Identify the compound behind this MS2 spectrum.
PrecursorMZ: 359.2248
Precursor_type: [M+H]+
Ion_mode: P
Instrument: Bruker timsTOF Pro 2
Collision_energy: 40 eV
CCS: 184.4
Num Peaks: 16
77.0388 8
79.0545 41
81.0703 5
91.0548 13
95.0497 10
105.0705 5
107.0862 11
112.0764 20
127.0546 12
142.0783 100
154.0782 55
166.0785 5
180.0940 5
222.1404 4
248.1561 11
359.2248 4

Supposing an [M+H]+ ion, M works out to 359.2248 - 1.0073 = 358.2175 Da.
My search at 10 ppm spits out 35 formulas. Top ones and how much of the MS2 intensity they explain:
C20H27FN4O +1.8 ppm, 100%
C18H32FN2O2P -2.8 ppm, 96%
C19H32ClFN2O -3.3 ppm, 96%
Given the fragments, C20H27FN4O is the most plausible formula (+1.8 ppm; RDBE 9).
So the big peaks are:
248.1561 C14H19FN3+, loss of C6H9NO
154.0782 C7H9FN3+, loss of C13H19NO
142.0783 C6H9FN3+, loss of C14H19NO
112.0764 C6H10NO+, loss of C14H18FN3
95.0497 C6H7O+, loss of C14H21FN4
79.0545 C6H7+, loss of C14H21FN4O
77.0388 C6H5+, loss of C14H23FN4O
The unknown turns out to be N-(6-{[(6-ethyl-5-fluoropyrimidin-4-yl)amino]methyl}spiro[3.3]heptan-2-yl)spiro[2.2]pentane-1-carboxamide; its formula is C20H27FN4O and its SMILES is C12(CC(CNc3ncnc(CC)c3F)C1)CC(NC(=O)C1CC13CC3)C2.
